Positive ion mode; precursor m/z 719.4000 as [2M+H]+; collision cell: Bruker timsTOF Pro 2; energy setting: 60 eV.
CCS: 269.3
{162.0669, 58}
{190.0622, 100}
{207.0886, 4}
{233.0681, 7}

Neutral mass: 359.1957
Neutral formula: C18H25N5O3
Peak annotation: 233.0681 C10H9N4O3+; 207.0886 C9H11N4O2+; 190.0622 C9H8N3O2+; 162.0669 C8H8N3O+
Molecular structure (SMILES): N#Cc1c(C)c(C)nn(CC(=O)NC(=O)NC2CCCC(C)C2C)c1=O
